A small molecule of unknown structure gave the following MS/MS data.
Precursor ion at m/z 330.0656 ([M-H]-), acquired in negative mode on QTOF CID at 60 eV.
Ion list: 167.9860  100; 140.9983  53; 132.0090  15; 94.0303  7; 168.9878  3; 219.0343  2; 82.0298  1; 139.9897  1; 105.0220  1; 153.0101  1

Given [M-H]-, one obtains M = 330.0656 + 1.0073 = 331.0729 Da.
Taking C16H14ClN3O3 from the 73 candidates at 10 ppm (+1.5 ppm error, RDBE 11).
Which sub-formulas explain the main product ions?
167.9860 C7H3ClNO2-, loss of C9H10N2O
132.0090 C7H2NO2-, loss of C9H11ClN2O
94.0303 C5H4NO-, loss of C11H9ClN2O2
With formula C16H14ClN3O3, the structure that explains the spectrum is O=C(Nc1ccc(Oc2ccncc2)c(Cl)c1)C1CCC(=O)N1.
